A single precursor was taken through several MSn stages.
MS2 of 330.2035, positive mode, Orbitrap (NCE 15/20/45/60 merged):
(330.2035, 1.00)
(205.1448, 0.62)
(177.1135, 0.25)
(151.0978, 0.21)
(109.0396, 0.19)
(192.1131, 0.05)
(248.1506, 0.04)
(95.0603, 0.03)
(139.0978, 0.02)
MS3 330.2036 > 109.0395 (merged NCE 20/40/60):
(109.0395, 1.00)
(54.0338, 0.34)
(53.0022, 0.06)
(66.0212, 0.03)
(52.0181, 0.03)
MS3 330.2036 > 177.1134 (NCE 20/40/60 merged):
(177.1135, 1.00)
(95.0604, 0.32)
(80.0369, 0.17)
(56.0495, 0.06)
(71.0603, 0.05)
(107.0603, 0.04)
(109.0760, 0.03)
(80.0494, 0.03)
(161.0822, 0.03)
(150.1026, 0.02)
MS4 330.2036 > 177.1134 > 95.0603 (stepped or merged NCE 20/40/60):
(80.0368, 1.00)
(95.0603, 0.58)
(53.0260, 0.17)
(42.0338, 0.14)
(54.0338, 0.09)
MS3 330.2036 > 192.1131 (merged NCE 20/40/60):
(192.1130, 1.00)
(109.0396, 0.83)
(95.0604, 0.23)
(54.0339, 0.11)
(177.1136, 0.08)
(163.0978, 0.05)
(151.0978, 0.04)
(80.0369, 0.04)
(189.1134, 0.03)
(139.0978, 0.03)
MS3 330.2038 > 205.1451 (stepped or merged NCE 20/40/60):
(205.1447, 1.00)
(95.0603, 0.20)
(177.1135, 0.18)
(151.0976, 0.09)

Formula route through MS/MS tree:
C16H24N7O+ -(C11H19N5)-> C5H5N2O+
C16H24N7O+ -(C7H11N3O)-> C9H13N4+ -(C4H6N2)-> C5H7N2+
C16H24N7O+ -(C6H10N4)-> C10H14N3O+
C16H24N7O+ -(C5H7N3O)-> C11H17N4+
By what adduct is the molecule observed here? [M+H]+
What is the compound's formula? C16H23N7O
Structure, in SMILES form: CN(C)c1cc(N2CCCC(NC(=O)c3ccnn3C)C2)ncn1
Which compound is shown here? N-{1-[6-(DIMETHYLAMINO)PYRIMIDIN-4-YL]PIPERIDIN-3-YL}-1-METHYL-1H-PYRAZOLE-5-CARBOXAMIDE
